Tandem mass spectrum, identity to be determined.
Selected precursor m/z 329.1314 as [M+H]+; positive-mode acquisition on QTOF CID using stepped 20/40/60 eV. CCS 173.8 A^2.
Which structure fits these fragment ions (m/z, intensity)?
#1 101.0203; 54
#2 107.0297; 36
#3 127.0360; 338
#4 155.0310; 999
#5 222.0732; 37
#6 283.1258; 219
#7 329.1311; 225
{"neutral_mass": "328.1235", "precursor_ion": "C15H19F2N2O4+", "fragments": "283.1258 C14H17F2N2O2+, 155.0310 C8H5F2O+, 127.0360 C7H5F2+", "neutral_losses": "CH2O2 (formic acid (or H2O + CO)) to 283.1258", "formula": "C15H18F2N2O4", "rdbe": "7", "groups": "carboxylic acid; amide; alcohol; tertiary amine; benzene ring; pyrrolidine; aryl fluoride", "smiles": "Cc1cc(F)c(C(=O)N2CC(O)C(N(C)CC(=O)O)C2)cc1F"}
